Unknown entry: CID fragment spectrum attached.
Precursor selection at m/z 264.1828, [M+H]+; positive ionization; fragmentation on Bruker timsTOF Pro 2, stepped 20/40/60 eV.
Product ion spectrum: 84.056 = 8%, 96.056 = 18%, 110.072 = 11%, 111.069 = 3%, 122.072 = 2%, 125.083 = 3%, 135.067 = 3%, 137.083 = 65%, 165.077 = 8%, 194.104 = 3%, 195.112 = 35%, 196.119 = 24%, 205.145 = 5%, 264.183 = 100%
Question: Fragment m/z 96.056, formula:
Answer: C4H6N3+
Question: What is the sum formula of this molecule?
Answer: C13H21N5O
Question: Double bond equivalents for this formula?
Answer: 6
Question: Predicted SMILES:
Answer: CNC(=O)C1Cn2c(C)nnc2CN1CC=C(C)C
Question: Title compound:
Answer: N,3-dimethyl-7-(3-methylbut-2-en-1-yl)-5H,6H,7H,8H-[1,2,4]triazolo[4,3-a]pyrazine-6-carboxamide
